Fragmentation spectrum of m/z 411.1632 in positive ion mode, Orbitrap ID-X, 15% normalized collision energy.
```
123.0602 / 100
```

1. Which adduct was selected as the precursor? [M+H]+
2. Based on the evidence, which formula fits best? C22H20F2N4O2
3. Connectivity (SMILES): Cc1cc(CNC(=O)c2cc(C(=O)NCc3ccc(F)c(C)c3)ncn2)ccc1F
